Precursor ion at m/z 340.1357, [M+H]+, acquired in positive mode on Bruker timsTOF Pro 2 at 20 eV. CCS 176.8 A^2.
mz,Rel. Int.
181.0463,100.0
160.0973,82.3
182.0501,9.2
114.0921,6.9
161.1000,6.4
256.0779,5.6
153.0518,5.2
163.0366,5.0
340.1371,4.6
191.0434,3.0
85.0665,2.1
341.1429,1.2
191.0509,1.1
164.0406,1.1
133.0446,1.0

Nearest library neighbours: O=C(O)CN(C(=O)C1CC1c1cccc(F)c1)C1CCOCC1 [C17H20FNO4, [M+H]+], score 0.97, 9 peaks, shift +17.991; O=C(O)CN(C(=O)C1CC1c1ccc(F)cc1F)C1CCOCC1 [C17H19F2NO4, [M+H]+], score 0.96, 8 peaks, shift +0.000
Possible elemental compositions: C17H19F2NO4 (+0.6 ppm), C10H19F2N7O2S (-1.4 ppm), C12H20ClF2N5O2 (+3.1 ppm), C10H16F3N7O3 (+5.2 ppm), C10H22FN7OS2 (-8.0 ppm); 54 CHNOPSFCl formulas within 10 ppm
Suggest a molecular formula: C17H19F2NO4
Identify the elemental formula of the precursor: C17H20F2NO4+
Annotated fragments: 256.0779 C12H12F2NO3+, 181.0463 C10H7F2O+, 160.0973 C7H14NO3+, 153.0518 C9H7F2+, 114.0921 C6H12NO+
Structure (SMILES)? O=C(O)CN(C(=O)C1CC1c1ccc(F)c(F)c1)C1CCOCC1
What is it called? 2-{1-[2-(3,4-difluorophenyl)cyclopropyl]-N-(oxan-4-yl)formamido}acetic acid
